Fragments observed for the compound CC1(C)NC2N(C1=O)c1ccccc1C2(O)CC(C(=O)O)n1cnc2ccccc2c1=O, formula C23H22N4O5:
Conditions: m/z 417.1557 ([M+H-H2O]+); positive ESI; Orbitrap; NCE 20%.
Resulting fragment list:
147.055 48 C8H7N2O+
213.103 41 C13H13N2O+
227.118 24 C14H15N2O+
243.113 92 C14H15N2O2+
271.108 999 C15H15N2O3+
332.104 30 C19H14N3O3+
417.157 43 C23H21N4O4+
